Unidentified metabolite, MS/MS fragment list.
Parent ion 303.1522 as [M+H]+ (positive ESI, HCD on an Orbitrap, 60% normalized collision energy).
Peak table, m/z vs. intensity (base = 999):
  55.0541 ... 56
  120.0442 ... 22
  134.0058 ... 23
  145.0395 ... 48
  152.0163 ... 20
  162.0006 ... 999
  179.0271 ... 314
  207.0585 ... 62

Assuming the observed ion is [M+H]+, M is 303.1522 - 1.0073 = 302.1449 Da.
5 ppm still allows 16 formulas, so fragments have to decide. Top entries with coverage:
C9H18N8O4 -0.6 ppm, 94%
C17H22N2OS -1.2 ppm, 100%
C11H21F3N2O4 -1.4 ppm, 94%
C9H24ClFN6S -2.1 ppm, 96%
Going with C17H22N2OS here - most fragments fit it, -1.2 ppm off, RDBE 8.
Can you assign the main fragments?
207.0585 C10H11N2OS+, loss of C7H12
179.0271 C8H7N2OS+, loss of C9H16
162.0006 C8H4NOS+, loss of C9H19N
145.0395 C8H5N2O+, loss of C9H18S
55.0541 C4H7+, loss of C13H16N2OS
Rough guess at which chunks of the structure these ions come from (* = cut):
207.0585 *n1c(SCC)nc2ccccc2c1=O
179.0271 *Sc1nc2ccccc2c(=O)n1*
145.0395 *c1nc2ccccc2c(=O)n1*
Our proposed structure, CCSc1nc2ccccc2c(=O)n1C1CCC(C)CC1, matches the formula C17H22N2OS.
